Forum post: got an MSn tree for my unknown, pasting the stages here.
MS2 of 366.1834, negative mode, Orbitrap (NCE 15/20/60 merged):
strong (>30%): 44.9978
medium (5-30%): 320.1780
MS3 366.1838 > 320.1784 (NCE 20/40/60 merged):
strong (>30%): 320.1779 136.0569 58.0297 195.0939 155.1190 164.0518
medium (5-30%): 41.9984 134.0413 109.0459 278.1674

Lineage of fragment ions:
C18H25FN3O4- -(CH2O2)-> C17H23FN3O2-
{"adduct": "[M+HCOO]-", "formula": "C17H24FN3O2", "smiles": "CC(=O)N1CCC(CN(C)C(=O)NCc2ccc(F)c(C)c2)C1"}
